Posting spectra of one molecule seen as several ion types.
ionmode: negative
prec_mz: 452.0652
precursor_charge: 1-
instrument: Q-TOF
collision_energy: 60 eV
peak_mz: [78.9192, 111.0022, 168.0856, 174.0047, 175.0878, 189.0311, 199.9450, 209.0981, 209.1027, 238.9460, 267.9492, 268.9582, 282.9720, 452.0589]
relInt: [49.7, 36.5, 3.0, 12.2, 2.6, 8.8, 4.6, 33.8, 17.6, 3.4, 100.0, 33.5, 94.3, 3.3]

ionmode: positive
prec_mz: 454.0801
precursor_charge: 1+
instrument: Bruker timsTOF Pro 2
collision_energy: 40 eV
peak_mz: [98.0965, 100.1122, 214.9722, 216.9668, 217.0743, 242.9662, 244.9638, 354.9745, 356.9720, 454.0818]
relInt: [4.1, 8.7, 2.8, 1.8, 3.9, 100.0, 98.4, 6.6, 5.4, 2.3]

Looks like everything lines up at 453.0725 from 452.0652 as [M-H]-, 453.0728 from 454.0801 as [M+H]+ neutral.
Molecular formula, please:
C19H24BrN3O3S
Determine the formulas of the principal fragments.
from the [M-H]- precursor, 111.0022 C4H3N2S-, 78.9192 Br-
Which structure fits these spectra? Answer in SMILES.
COc1cc(C(=O)Nc2nc(CN3CCCC(C)C3)cs2)cc(OC)c1Br
